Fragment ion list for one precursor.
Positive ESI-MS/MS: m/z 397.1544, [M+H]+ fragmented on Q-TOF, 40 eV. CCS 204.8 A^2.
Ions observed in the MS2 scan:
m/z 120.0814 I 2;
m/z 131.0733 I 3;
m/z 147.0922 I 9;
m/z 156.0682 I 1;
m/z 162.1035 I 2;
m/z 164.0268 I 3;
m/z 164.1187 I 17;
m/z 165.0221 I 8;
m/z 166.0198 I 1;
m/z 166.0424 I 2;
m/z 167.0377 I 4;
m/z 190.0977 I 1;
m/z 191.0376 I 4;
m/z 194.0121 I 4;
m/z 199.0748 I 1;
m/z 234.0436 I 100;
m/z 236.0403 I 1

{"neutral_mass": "396.1465", "precursor_ion": "C20H22ClN6O+", "fragments": "234.0436 C11H9ClN3O+; 191.0376 C10H8ClN2+; 164.1187 C9H14N3+; 147.0922 C9H11N2+; 131.0733 C9H9N+", "formula": "C20H21ClN6O", "rdbe": "13", "groups": "urea, benzene ring, piperidine, pyrazole, pyrimidine, aryl chloride", "smiles": "Cc1cc(NC(=O)N2CCC(c3ccncn3)CC2)nn1-c1ccc(Cl)cc1", "name": "N-[1-(4-chlorophenyl)-5-methyl-1H-pyrazol-3-yl]-4-(pyrimidin-4-yl)piperidine-1-carboxamide"}
